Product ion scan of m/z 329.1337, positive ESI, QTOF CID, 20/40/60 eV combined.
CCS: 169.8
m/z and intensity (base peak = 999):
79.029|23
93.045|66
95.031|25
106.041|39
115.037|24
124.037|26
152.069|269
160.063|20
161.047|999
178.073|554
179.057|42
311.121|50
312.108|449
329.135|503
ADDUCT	[M+H]+
FORMULA	C13H15F3N6O
SMILES	Cc1ccnc2nc(C(=O)N3CC(N)CCC3C(F)(F)F)nn12
